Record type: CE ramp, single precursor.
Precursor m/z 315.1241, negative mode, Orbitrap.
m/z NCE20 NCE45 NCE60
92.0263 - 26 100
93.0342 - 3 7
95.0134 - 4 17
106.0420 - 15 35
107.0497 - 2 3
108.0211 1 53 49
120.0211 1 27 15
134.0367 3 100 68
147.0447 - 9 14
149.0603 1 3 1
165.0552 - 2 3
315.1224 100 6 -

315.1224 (C18H19O5-) dominates at low energy and 92.0263 (C6H4O-) at high energy.
What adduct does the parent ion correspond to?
[M-H]-
Suggest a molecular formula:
C18H20O5
Class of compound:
Linear 1,3-diarylpropanoids / Chalcones and dihydrochalcones
NP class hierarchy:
Shikimates and Phenylpropanoids; Flavonoids; Chalcones
Identified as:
Loureirin B
Write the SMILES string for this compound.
COc1cc(OC)c(CCC(=O)c2ccc(O)cc2)c(OC)c1
